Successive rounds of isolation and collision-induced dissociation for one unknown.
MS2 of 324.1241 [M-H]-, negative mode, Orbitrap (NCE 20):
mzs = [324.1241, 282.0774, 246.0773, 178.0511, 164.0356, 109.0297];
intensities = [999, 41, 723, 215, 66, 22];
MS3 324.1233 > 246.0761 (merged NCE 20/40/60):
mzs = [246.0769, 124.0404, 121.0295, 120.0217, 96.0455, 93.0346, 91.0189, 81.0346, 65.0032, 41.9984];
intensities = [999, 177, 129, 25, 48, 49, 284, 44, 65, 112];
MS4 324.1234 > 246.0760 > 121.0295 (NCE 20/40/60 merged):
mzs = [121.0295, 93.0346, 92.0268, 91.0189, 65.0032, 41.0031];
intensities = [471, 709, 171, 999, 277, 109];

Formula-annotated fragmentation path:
C19H18NO4- -(C6H6)-> C13H12NO4- -(C6H7NO2)-> C7H5O2-
FORMULA: C19H19NO4
SMILES: O=C(NCC(O)(c1ccccc1)C1CC1)c1ccc2c(c1)OCO2
